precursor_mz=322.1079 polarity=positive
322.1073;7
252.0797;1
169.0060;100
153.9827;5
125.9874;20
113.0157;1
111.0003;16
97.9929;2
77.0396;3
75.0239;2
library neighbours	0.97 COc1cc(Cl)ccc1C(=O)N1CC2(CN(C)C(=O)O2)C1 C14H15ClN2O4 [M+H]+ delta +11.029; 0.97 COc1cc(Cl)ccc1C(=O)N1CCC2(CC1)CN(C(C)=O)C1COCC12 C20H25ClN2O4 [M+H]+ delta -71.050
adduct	[M+H]+
formula	C14H16ClN5O2
fragments	169.0060 C8H6ClO2+, 111.0003 C6H4Cl+, 77.0396 C6H5+
diagnostic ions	77.0396 = phenyl
smiles	COc1ccc(Cl)cc1C(=O)N1CCCC(c2nnn[nH]2)C1
instrument	Bruker timsTOF Pro 2
collision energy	20/40/60 eV combined
